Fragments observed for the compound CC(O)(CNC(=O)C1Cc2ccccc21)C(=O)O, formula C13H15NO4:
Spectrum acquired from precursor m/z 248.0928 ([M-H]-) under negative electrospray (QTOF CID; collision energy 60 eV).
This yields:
ProductMz | Rel. Int.
----- | -----
144.046 | 100
116.051 | 49
131.052 | 33
130.042 | 19
117.035 | 19
115.055 | 17
142.030 | 14
126.035 | 9
72.045 | 4
141.071 | 3
143.052 | 3
91.054 | 3
103.056 | 2
